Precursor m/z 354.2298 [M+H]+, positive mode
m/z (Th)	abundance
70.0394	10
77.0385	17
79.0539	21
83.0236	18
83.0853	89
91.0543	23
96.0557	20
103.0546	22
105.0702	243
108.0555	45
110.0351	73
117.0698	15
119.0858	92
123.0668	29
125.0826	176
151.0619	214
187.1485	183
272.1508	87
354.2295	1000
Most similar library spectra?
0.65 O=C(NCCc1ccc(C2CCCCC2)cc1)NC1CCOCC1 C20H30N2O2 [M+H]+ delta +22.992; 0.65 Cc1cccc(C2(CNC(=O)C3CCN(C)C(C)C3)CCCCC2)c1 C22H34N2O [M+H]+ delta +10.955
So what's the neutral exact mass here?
353.2216
From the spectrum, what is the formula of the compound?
C20H27N5O
Annotated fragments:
187.1485 C14H19+, 151.0619 C6H7N4O+, 125.0826 C5H9N4+, 119.0858 C9H11+, 105.0702 C8H9+
Can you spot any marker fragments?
91.0543 = benzyl/tropylium
Known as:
N-[2-(4-cyclohexylphenyl)ethyl]-5H,6H,7H,8H-[1,2,4]triazolo[1,5-a]pyrazine-7-carboxamide
Structure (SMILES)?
O=C(NCCc1ccc(C2CCCCC2)cc1)N1CCn2ncnc2C1
MS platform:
Bruker timsTOF Pro 2
Which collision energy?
stepped 20/40/60 eV
CCS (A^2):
187.4
